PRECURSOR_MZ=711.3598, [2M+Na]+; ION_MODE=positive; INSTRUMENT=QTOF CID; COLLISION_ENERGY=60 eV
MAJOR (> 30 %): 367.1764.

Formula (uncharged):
C18H24N4O3
